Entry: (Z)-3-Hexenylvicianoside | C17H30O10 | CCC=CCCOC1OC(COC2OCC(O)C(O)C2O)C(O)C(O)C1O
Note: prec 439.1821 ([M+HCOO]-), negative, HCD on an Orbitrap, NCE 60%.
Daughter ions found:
- >30%: 44.9978 [CHO2-] / 59.0135 [C2H3O2-] / 71.0135 [C3H3O2-] / 89.0241 [C3H5O3-]
- 5-30%: 73.0291 [C3H5O2-] / 85.0292 [C4H5O2-] / 87.0085 [C3H3O3-] / 101.0241 [C4H5O3-] / 113.0242 [C5H5O3-] / 131.0346 [C5H7O4-]
- <5%: 55.0185 [C3H3O-] / 83.0134 [C4H3O2-] / 191.0552 [C7H11O6-]
